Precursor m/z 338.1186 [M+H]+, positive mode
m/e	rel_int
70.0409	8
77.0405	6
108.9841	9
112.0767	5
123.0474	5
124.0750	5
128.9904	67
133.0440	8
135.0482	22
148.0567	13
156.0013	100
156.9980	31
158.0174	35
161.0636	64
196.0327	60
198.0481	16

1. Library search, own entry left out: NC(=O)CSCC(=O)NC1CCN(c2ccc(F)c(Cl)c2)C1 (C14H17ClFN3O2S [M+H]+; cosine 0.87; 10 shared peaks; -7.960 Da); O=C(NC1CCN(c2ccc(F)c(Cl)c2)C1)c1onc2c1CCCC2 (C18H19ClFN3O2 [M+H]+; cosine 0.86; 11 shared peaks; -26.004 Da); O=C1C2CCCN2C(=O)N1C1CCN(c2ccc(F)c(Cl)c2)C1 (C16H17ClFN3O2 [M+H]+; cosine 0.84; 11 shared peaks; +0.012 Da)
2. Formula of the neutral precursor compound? C15H17ClFN5O
3. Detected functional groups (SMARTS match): amide; aniline nitrogen; benzene ring; pyrrolidine; aryl fluoride; aryl chloride
4. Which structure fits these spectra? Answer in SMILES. CC(C(=O)NC1CCN(c2ccc(F)c(Cl)c2)C1)n1cncn1
5. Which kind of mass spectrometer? Bruker timsTOF Pro 2
6. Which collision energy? 60 eV
7. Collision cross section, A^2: 168.6
